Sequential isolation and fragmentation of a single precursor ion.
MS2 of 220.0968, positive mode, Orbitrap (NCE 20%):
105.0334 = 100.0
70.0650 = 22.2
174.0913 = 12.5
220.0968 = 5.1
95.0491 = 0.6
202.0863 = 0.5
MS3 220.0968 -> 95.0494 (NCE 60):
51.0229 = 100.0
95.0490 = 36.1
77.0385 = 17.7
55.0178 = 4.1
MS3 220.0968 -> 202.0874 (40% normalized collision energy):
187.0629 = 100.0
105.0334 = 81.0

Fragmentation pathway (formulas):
C12H14NO3+ -(H2O)-> C12H12NO2+
1. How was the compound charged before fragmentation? [M+H]+
2. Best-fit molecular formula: C12H13NO3
3. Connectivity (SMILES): O=C(O)C1CCCN1C(=O)c1ccccc1
